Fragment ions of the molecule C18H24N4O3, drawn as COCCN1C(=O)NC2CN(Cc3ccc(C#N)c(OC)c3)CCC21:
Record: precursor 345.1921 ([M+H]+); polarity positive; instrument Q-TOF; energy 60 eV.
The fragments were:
strong (>30%): 89.039 116.050 146.061
medium (5-30%): 77.039 91.054 99.055 103.042 105.033 118.065 119.049 166.098
weak (<5%): 82.065 111.055 118.042 125.071 131.036
Ion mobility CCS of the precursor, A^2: 181.1
